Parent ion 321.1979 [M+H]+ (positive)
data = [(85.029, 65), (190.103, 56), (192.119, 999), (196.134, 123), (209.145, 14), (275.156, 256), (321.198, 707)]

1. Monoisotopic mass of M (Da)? 320.1900
2. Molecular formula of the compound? C18H25FN2O2
3. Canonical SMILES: C1(C(=O)NC2CCCN(c3ccc(F)cc3C)C2)CC1OCC
4. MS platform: Bruker timsTOF Pro 2
5. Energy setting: 20 eV
6. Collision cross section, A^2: 179.0
